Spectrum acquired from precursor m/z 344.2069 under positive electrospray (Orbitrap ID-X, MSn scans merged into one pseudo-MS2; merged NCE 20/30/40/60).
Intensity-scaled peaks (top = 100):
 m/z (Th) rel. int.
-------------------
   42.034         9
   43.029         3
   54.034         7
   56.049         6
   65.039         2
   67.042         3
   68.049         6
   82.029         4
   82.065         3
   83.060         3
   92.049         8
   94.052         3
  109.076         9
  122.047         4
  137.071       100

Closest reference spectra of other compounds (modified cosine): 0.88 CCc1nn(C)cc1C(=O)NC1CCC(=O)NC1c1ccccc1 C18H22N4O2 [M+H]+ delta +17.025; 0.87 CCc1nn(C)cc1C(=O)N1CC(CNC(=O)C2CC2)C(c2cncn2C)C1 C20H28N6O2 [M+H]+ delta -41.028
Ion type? [M+H]+
neutral_monoisotopic_mass: 343.2008
Possible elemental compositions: C18H33NOS2 (-2.1 ppm), C18H25N5O2 (-3.5 ppm), C18H30FNO2S (+4.4 ppm); 17 CHNOPSFCl formulas within 5 ppm
So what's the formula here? C18H25N5O2
Functional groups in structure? amide, pyrrolidine, pyrazole
Suggested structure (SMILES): CCc1nn(C)cc1C(=O)N1CCC2CCC21c1nnc(C(C)C)o1
